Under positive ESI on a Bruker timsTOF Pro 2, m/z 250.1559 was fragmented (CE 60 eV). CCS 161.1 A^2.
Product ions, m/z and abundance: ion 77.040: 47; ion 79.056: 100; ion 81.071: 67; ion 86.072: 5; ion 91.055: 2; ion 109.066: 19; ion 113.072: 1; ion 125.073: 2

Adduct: [M+H]+
Formula: C13H19N3O2
Smiles: CCc1nc(CCNC(=O)C2C3CCCC32)no1
